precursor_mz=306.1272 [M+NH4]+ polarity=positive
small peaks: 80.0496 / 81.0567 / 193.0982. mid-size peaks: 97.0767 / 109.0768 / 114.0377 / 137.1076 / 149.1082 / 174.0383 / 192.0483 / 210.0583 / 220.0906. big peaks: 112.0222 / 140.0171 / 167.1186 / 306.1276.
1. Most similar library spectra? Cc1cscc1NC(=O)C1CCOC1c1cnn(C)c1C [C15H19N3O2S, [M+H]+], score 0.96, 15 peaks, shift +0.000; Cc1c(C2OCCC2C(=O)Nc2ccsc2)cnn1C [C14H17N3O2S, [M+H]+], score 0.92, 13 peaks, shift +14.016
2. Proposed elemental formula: C15H16N2O2S
3. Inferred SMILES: Cc1cc(O)ccc1NC(=O)CCSc1ccccn1
4. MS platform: Bruker timsTOF Pro 2
5. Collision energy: stepped 20/40/60 eV
6. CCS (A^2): 176.6
